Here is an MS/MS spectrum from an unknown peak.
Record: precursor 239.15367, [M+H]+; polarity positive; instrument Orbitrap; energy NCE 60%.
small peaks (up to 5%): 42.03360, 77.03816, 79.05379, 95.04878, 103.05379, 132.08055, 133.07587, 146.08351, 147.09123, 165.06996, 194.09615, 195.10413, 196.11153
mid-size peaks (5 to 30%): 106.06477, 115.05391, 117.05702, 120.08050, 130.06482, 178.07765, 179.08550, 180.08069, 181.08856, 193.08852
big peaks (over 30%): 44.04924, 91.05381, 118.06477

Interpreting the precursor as [M+H]+ gives M = 239.15367 - 1.0073, i.e. 238.1464 Da.
3 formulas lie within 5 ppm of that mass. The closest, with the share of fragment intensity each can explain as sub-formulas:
C8H22N4O2S +0.2 ppm, 44%
C6H16F2N8 -0.9 ppm, 98%
C16H18N2 -2.5 ppm, 99%
Fragment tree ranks C16H18N2 first (-2.5 ppm, RDBE 9).
Major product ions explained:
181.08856 C13H11N+, loss of C3H8N
180.08069 C13H10N+, loss of C3H9N
118.06477 C8H8N+, loss of C8H11N
91.05381 C7H7+, loss of C9H12N2; benzyl/tropylium
44.04924 C2H6N+, loss of C14H13N
Matched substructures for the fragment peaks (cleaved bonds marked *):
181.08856 *c1c(N)cccc1C(*)c1ccccc1
180.08069 *c1c(N)cccc1C(*)c1ccccc1
91.05381 *C(*)c1ccccc1
Compound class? Tetrahydroisoquinolines / 4-phenyltetrahydroisoquinolines
The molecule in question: Nomifensine (C16H18N2), SMILES C1c2c(N)cccc2C(c2ccccc2)CN1C.
